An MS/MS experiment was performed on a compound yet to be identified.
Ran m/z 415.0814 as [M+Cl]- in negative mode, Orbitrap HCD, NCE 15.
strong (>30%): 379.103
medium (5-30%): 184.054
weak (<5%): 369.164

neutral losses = ClH (hydrogen chloride) to 379.103
formula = C17H18F2N4O2S
groups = urea; benzene ring; aryl fluoride
smiles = O=C(Nc1nnc(C2CCOCC2)s1)NC1CC1c1c(F)cccc1F
